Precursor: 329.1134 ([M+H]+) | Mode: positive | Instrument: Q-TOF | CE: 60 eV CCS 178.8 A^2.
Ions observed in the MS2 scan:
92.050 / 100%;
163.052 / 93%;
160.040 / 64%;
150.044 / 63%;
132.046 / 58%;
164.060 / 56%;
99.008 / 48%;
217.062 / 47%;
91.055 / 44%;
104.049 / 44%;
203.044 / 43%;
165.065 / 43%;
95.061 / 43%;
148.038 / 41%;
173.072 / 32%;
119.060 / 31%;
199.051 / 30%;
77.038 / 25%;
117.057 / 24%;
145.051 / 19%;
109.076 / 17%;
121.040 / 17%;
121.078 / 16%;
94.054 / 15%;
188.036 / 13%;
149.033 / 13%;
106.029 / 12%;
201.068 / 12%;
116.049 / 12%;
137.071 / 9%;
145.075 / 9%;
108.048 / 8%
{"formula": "C17H16N2O5", "smiles": "Cn1c(=O)oc2cc(NC(=O)C3C4C=CC(C4)C3C(=O)O)ccc21"}
